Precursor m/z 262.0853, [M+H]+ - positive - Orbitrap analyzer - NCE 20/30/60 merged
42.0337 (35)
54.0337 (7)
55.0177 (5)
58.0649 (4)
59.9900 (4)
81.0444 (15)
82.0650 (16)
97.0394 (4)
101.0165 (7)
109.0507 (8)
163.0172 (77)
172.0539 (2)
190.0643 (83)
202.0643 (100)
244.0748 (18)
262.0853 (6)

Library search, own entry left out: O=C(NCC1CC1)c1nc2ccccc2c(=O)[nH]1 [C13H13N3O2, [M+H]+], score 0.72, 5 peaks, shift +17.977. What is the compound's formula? C9H15N3O4S. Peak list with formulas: 244.0748 C9H14N3O3S+, 202.0643 C7H12N3O2S+, 190.0643 C6H12N3O2S+, 82.0650 C5H8N+, 42.0337 C2H4N+. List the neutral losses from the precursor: H2O (water) to 244.0748; C2H4O2 (acetic acid) to 202.0643. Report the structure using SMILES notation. O=C(O)CCN(CC)S(=O)(=O)c1cn(C)cn1.
